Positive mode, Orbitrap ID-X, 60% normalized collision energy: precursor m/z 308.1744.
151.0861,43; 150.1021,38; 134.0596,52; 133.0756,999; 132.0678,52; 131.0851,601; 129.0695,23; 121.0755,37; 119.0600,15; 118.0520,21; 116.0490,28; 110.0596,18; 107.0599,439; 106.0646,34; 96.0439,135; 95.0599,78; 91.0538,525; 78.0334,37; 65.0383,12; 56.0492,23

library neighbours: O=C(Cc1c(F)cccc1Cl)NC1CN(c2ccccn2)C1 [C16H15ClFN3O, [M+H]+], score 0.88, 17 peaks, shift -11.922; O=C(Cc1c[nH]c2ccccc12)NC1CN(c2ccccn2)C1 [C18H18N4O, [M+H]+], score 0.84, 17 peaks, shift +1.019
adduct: [M+H]+
candidate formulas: C9H19F2N9O (-3.1 ppm), C11H22F5N3O (-3.8 ppm), C19H21N3O (-4.4 ppm); 8 CHNOPSFCl formulas within 5 ppm
formula: C19H21N3O
fragments: 133.0756 C8H9N2+; 131.0851 C10H11+; 91.0538 C7H7+
smiles: O=C(NC1CN(c2ccccn2)C1)C1CCCc2ccccc21
